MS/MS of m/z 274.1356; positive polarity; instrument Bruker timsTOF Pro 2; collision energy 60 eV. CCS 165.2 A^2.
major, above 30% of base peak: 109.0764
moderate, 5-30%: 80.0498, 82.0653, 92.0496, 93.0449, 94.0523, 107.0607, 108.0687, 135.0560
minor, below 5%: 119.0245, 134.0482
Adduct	[M+H]+
Formula	C15H16FN3O
Smiles	Cc1cnccc1NC(=O)NCCc1cccc(F)c1
